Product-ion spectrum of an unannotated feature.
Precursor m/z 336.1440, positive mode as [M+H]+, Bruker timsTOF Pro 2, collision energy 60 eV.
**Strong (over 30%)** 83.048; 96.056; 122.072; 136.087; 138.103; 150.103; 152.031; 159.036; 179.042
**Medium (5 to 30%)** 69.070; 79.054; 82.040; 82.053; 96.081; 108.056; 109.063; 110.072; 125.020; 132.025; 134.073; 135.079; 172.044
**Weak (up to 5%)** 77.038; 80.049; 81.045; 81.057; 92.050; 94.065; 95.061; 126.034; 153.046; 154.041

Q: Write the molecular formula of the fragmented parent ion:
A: C16H17F3N5+
Q: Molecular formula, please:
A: C16H16F3N5
Q: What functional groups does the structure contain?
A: aniline nitrogen, nitrile, benzene ring, trifluoromethyl
Q: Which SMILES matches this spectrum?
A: N#Cc1cc(NCc2nnc3n2CCCCC3)ccc1C(F)(F)F
